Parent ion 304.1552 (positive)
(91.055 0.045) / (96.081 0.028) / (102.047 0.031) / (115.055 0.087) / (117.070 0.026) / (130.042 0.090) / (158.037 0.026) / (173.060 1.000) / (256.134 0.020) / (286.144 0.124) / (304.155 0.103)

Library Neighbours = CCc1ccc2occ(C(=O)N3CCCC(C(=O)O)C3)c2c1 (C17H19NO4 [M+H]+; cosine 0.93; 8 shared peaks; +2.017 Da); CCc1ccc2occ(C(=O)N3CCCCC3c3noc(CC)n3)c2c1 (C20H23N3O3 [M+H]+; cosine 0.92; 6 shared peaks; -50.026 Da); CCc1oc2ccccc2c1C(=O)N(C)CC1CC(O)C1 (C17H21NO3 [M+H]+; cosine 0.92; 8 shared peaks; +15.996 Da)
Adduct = [M+H]+
Formula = C17H21NO4
Diagnostic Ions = 91.055 = benzyl/tropylium
Smiles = CCc1ccc2occ(C(=O)N3CCCC(O)(CO)C3)c2c1
Instrument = Bruker timsTOF Pro 2
Collision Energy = 20/40/60 eV combined
Ccs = 172.5
